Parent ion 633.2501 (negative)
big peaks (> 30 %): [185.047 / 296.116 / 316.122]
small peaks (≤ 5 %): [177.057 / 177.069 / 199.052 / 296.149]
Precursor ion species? [2M-H]-. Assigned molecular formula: C15H16FN5O2. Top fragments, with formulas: 296.116 C15H14N5O2-, 185.047 C9H5N4O-. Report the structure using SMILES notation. O=C1CCCCC(C(=O)Nc2ccc(-c3nc[nH]n3)cc2F)N1. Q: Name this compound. N-[2-fluoro-4-(1H-1,2,4-triazol-3-yl)phenyl]-7-oxoazepane-2-carboxamide. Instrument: Bruker timsTOF Pro 2. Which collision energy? 60 eV. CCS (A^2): 241.7.
